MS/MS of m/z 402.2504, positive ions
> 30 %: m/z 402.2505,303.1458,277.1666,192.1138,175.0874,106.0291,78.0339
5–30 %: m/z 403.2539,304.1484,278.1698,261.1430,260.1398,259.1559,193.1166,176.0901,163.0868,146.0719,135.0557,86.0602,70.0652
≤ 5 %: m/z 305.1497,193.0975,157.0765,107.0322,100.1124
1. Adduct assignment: [M+H]+
2. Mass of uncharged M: 401.2427
3. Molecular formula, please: C21H31N5O3
4. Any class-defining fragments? 70.0652 = pyrrolinium (proline/pyrrolidine immonium)
5. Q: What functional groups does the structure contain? amide, urea, pyridine, pyrrolidine
6. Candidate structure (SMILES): O=C(CCCNC(=O)NC1CCCCC1)NC1CCN(C(=O)c2ccccn2)C1
7. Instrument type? Bruker timsTOF Pro 2
8. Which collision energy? stepped 20/40/60 eV
9. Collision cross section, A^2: 197.4
